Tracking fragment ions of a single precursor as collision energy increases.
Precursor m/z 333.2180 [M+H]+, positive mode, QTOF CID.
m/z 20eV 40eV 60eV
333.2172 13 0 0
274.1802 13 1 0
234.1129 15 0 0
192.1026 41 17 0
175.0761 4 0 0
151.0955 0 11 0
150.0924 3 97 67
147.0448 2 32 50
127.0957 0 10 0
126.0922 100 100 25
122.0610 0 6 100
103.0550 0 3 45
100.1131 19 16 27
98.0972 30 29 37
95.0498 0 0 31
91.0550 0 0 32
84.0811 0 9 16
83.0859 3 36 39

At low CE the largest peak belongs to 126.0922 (C7H12NO+); by high CE, 122.0610 (C7H8NO+) is largest.
- Can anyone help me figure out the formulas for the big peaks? 274.1802 C17H24NO2+; 234.1129 C13H16NO3+; 192.1026 C11H14NO2+; 150.0924 C9H12NO+; 147.0448 C9H7O2+; 126.0922 C7H12NO+; 122.0610 C7H8NO+; 103.0550 C8H7+
- Predicted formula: C19H28N2O3
- Can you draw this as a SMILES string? CCOc1ccccc1C(CC(=O)N1CCC(C)CC1)NC(C)=O
- Title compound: N-[1-(2-ethoxyphenyl)-3-(4-methylpiperidin-1-yl)-3-oxopropyl]acetamide
